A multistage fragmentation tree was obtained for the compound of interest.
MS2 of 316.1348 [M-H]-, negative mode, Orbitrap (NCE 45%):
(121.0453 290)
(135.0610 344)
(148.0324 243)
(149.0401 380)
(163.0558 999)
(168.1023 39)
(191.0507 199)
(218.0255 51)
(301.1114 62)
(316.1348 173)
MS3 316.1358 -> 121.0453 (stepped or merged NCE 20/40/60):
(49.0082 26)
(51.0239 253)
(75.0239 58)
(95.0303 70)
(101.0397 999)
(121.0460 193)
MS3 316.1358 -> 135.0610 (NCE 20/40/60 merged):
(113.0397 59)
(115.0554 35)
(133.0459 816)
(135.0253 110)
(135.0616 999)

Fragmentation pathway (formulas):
C18H19FNO3- -(C10H13NO3)-> C8H6F-
C18H19FNO3- -(C9H11NO3)-> C9H8F-
Determine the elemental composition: C18H20FNO3. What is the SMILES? CC(=O)C1=C(O)C(=O)N(C2CCCCC2)C1c1ccc(F)cc1.
